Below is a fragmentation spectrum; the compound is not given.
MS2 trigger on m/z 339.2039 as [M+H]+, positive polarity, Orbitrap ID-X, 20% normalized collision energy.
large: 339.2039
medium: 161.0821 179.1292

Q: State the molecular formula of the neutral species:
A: C17H22N8
Q: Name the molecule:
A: N-ethyl-6-methyl-2-(4-{7H-pyrrolo[2,3-d]pyrimidin-4-yl}piperazin-1-yl)pyrimidin-4-amine
Q: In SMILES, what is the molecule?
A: CCNc1cc(C)nc(N2CCN(c3ncnc4[nH]ccc34)CC2)n1
